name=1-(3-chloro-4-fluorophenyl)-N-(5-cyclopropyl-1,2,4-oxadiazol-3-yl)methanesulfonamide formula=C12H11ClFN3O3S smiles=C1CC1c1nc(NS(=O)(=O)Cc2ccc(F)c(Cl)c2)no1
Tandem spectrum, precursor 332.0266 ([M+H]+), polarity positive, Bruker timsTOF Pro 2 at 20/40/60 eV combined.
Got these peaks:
>30%: 143.007 [C7H5ClF+] | 5-30%: 268.065 / 158.017 / 138.067 / 107.030 [C7H4F+] / 108.037 [C7H5F+] | <5%: 248.059
